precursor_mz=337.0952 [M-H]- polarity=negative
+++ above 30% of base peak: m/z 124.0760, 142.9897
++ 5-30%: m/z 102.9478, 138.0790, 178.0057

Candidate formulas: C13H21F2N2O2PS (-1.4 ppm), C16H19ClN2O4 (-2.5 ppm), C17H14N4O4 (+2.9 ppm), C10H22F3N2O3PS (-4.8 ppm); 39 CHNOPSFCl formulas within 5 ppm. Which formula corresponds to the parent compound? C16H19ClN2O4. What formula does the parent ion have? C16H18ClN2O4-. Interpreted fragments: 178.0057 C9H5ClNO-; 138.0790 C7H10N2O-; 124.0760 C7H10NO-. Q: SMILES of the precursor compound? COC(=O)C1=NN(C(=O)c2cccc(Cl)c2)C(O)(C(C)(C)C)C1. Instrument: Orbitrap ID-X. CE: NCE 60.
